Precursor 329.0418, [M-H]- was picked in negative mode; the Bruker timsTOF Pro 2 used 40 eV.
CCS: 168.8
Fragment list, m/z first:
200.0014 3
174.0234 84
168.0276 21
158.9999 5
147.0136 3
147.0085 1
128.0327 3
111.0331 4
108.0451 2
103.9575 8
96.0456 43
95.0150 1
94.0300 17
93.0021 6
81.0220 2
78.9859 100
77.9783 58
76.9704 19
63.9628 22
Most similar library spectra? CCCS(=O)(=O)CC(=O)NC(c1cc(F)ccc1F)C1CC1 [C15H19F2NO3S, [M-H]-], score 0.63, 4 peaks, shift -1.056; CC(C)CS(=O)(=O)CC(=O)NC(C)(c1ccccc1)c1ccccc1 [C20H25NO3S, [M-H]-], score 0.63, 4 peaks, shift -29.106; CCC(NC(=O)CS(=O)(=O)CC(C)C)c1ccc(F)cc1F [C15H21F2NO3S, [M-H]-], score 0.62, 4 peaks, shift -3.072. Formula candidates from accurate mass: C13H12F2N2O4S (+1.5 ppm), C24H10S (-3.8 ppm), C12H15Cl2F3N2O (-6.9 ppm); 105 CHNOPSFCl formulas within 10 ppm. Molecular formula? C13H12F2N2O4S. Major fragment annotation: 174.0234 C6H8NO3S-, 168.0276 C8H4F2NO-, 96.0456 C5H6NO-, 94.0300 C5H4NO-, 78.9859 CH3O2S-, 77.9783 CH2O2S-, 76.9704 CHO2S-, 63.9628 O2S-. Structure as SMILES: o1nc(C)cc1CS(=O)(=O)CC(=O)Nc1ccc(F)cc1F.
